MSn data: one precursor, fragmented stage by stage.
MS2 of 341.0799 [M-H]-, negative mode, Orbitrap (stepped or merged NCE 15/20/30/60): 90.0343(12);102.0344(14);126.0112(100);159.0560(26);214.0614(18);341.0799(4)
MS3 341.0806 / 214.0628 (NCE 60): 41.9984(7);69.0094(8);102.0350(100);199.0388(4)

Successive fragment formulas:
C17H14ClN4O2-, minus C6H6ClN gives C11H8N3O2-
Write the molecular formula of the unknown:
C17H15ClN4O2
What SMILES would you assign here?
Cn1nc(CNC(=O)Nc2ccccc2Cl)c2ccccc2c1=O
